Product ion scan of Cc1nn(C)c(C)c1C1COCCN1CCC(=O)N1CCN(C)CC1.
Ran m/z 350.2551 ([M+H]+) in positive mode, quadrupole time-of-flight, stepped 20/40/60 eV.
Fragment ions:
Small, below 5%: 112.0760 [C6H10NO+] 127.0872 [C6H11N2O+] 143.1182 [C7H15N2O+] 165.1262 190.1346 [C11H16N3+] 210.1606 [C11H20N3O+] | Medium, 5-30%: 98.0605 [C5H8NO+] 100.0765 [C5H10NO+] 101.1078 [C5H13N2+] 137.1080 [C8H13N2+] 153.1029 [C8H13N2O+] 155.1185 [C8H15N2O+] 198.1610 [C10H20N3O+] | Large, above 30% of base peak: 123.0922 [C7H11N2+] 208.1453 [C11H18N3O+] 240.1714 [C12H22N3O2+] 350.2554 [C18H32N5O2+]
